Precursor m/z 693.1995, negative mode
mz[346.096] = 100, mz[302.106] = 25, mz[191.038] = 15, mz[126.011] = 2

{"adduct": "[2M-H]-", "formula": "C17H18ClN3O3", "fragments": "346.096 C17H17ClN3O3-, 302.106 C16H17ClN3O-, 191.038 C10H8ClN2-", "name": "1-[1-(3-chlorophenyl)-5-methyl-1H-pyrazole-4-carbonyl]piperidine-3-carboxylic acid", "smiles": "Cc1c(C(=O)N2CCCC(C(=O)O)C2)cnn1-c1cccc(Cl)c1", "instrument": "Bruker timsTOF Pro 2", "collision_energy": "20/40/60 eV combined", "ccs": "253.3"}
